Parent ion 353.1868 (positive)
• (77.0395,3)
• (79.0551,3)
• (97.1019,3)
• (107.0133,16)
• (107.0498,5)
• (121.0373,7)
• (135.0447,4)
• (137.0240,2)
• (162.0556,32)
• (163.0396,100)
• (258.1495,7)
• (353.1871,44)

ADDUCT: [M+H]+
NEUTRAL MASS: 352.1787
CANDIDATE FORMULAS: C14H24N8OS (+0.4 ppm), C18H25FN2O4 (-0.9 ppm), C12H26FN6O3P (+2.0 ppm), C21H24N2O3 (+2.4 ppm), C20H29ClO3 (-2.8 ppm); 48 CHNOPSFCl formulas within 10 ppm
FORMULA: C21H24N2O3
DIAGNOSTIC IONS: 77.0395 = phenyl
SMILES: c1cc2c(c(C(=O)N(CC3CCCCC3)c3ccccn3)c1)OCCO2
INSTRUMENT: Bruker timsTOF Pro 2
COLLISION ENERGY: stepped 20/40/60 eV
CCS: 185.4
